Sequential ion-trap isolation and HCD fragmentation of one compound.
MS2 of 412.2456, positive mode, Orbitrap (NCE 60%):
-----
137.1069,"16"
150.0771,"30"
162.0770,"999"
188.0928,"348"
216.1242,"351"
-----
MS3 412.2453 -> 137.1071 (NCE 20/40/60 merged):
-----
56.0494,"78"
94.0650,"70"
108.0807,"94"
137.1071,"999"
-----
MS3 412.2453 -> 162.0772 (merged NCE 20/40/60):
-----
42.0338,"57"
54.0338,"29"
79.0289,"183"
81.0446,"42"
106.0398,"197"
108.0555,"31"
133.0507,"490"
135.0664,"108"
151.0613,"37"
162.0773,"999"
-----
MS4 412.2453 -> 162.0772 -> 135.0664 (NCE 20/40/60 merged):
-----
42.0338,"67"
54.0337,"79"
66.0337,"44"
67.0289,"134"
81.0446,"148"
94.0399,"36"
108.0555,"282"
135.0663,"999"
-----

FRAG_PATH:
C21H30N7O2+ -(C13H17N5O2)-> C8H13N2+
C21H30N7O2+ -(C14H22N2O2)-> C7H8N5+ -(CHN)-> C6H7N4+
Question: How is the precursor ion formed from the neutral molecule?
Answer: [M+H]+
Question: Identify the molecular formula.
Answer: C21H29N7O2
Question: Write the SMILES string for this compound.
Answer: CC(=O)N1CCN(CC#CCOC2CCN(c3ncnc4c3ncn4C)CC2)CC1
